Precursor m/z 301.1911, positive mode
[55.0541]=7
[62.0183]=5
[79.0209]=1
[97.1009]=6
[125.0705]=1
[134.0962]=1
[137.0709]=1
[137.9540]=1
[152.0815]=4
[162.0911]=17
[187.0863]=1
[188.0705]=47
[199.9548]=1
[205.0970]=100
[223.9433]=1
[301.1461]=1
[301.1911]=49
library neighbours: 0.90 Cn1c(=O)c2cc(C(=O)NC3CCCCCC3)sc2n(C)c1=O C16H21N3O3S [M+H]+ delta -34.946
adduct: [M+H]+
formula: C18H24N2O2
rdbe: 8
groups: amide; lactam; benzene ring
smiles: CCN1C(=O)Cc2cc(C(=O)NC3CCCCCC3)ccc21
name: N-CYCLOHEPTYL-1-ETHYL-2-OXO-2,3-DIHYDRO-1H-INDOLE-5-CARBOXAMIDE
instrument: Orbitrap ID-X
collision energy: NCE 30%
